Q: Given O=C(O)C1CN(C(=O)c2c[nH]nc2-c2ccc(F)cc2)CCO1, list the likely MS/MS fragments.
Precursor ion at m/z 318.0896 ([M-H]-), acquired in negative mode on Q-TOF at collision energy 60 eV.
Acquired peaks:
#1 113.0420 : 6
#2 130.0516 : 12 [C5H8NO3-]
#3 186.0469 : 100 [C10H5FN3-]
#4 200.0621 : 5 [C11H7FN3-]
